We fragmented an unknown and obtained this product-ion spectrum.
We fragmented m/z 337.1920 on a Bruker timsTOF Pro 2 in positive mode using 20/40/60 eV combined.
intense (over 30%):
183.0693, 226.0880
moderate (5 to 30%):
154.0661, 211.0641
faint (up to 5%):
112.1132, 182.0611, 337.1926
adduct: [M+H]+
formula: C21H24N2O2
smiles: COc1cccc(Nc2ccccc2C(=O)N2CCC(C3CC3)C2)c1
